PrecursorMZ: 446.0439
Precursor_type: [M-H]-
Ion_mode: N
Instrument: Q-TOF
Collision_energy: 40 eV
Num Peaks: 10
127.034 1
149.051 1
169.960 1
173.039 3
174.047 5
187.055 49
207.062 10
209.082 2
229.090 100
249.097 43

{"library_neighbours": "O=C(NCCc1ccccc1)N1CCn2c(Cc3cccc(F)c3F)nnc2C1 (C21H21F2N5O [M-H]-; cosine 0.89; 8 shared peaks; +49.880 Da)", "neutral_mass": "447.0506", "formula": "C19H16BrF2N5O", "smiles": "O=C(Nc1ccc(Br)cc1)N1CCn2c(Cc3cccc(F)c3F)nnc2C1"}
